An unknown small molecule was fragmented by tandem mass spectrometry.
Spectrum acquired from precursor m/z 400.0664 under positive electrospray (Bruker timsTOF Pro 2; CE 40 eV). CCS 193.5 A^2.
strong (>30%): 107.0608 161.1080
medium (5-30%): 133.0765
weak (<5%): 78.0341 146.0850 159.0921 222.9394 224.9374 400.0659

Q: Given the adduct [M+H]+, what is the neutral mass? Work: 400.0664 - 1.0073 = 399.0591 Da.
Allowing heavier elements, C19H18BrN3O2 fits at +2.2 ppm (RDBE 12).
Formulas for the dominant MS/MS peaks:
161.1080 C10H13N2+, loss of C9H6BrNO2
133.0765 C8H9N2+, loss of C11H10BrNO2
107.0608 C6H7N2+, loss of C13H12BrNO2
78.0341 C5H4N+, loss of C14H15BrN2O2
Observed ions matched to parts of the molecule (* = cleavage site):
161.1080 *C1CCN(c2ccccn2)CC1
78.0341 *c1ccccn1
Formula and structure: C19H18BrN3O2; O=C(NC1CCN(c2ccccn2)CC1)c1cc2cc(Br)ccc2o1
